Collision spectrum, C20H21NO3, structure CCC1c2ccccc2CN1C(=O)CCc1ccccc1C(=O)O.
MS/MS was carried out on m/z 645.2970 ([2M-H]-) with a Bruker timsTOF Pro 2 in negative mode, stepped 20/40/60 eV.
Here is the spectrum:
322.1442 100
278.1550 13
148.0767 9
131.0499 5
144.0816 3
304.1335 2
260.1430 2
